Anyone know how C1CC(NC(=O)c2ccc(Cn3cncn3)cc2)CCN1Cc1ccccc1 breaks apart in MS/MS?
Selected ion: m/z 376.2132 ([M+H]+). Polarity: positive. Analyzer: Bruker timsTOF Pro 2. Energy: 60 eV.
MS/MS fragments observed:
# big peaks, over 30%
91.056 [C7H7+]
# mid-size peaks, 5 to 30%
186.067 [C10H8N3O+], 89.040 [C7H5+]
# small peaks, up to 5%
104.051 [C7H6N+]
